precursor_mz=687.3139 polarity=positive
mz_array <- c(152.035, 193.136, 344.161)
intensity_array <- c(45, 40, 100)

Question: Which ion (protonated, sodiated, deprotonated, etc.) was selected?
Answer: [2M+H]+
Question: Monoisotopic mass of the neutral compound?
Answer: 343.1532
Question: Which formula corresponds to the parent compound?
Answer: C18H21N3O4
Question: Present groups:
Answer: amide; methoxy; aniline nitrogen; benzene ring; pyridine; piperazine
Question: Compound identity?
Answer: 4-methoxy-5-[4-(3-methoxyphenyl)piperazine-1-carbonyl]-1,2-dihydropyridin-2-one
Question: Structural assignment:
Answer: COc1cccc(N2CCN(C(=O)c3c[nH]c(=O)cc3OC)CC2)c1
Question: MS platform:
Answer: Bruker timsTOF Pro 2
Question: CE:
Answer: 20/40/60 eV combined
Question: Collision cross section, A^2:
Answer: 277.2
